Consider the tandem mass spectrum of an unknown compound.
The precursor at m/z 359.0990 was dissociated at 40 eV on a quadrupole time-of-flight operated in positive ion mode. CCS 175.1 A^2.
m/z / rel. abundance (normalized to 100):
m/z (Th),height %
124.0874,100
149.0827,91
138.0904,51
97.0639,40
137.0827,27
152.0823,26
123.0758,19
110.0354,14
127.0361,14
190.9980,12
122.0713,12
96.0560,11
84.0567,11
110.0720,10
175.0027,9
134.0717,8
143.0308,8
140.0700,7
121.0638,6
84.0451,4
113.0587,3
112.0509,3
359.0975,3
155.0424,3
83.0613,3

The [M+H]+ assignment implies a neutral mass of 359.0990 - 1.0073 = 358.0917 Da.
The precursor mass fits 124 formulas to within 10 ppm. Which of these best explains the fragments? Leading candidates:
C15H20FN2O3PS +0.3 ppm, 100%
C16H14N4O6 +1.1 ppm, 100%
C14H16F2N4O3S +1.7 ppm, 100%
C13H15FN4O7 -2.1 ppm, 100%
C9H11F5N8O2 -2.2 ppm, 100%
The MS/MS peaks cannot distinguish C14H16F2N4O3S from C16H14N4O6. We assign C14H16F2N4O3S (+1.7 ppm error, RDBE 8).
Peak-by-peak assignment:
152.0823 C7H10N3O+, loss of C7H7F2NO2S
149.0827 C7H9N4+, loss of C7H8F2O3S
137.0827 C6H9N4+, loss of C8H8F2O3S
124.0874 C6H10N3+, loss of C8H7F2NO3S
110.0354 C4H4N3O+, loss of C10H13F2NO2S
Candidate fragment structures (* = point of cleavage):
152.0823 *C1CCOC1c1nc(C)n[nH]1
110.0354 *OC(*)c1nc(C)n[nH]1
Final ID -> Cc1n[nH]c(C2OCCC2NS(=O)(=O)c2cc(F)c(C)cc2F)n1 | C14H16F2N4O3S
